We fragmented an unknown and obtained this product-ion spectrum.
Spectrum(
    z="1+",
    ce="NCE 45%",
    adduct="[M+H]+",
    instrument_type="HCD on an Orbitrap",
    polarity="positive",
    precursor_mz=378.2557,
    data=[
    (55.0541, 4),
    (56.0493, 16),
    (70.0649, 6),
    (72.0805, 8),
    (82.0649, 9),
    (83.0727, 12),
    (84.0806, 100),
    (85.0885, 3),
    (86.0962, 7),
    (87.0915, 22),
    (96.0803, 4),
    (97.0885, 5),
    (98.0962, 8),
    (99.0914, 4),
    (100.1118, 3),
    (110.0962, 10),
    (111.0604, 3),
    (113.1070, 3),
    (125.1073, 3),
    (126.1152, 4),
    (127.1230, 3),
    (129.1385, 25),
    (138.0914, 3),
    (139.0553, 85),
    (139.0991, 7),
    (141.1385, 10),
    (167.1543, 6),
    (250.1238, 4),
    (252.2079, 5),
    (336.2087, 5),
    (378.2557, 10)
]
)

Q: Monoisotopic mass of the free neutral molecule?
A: 377.2479
Q: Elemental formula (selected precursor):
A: C21H33FN3O2+
Q: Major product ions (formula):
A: 141.1385 C8H17N2+; 139.0553 C8H8FO+; 129.1385 C7H17N2+; 110.0962 C7H12N+; 87.0915 C4H11N2+; 84.0806 C5H10N+; 83.0727 C5H9N+; 56.0493 C3H6N+
Q: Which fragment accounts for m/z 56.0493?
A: C3H6N+
Q: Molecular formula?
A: C21H32FN3O2
Q: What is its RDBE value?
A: 7
Q: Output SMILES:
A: CC(Oc1cccc(F)c1)C(=O)N1CCC(N2CCN(C(C)C)CC2)CC1
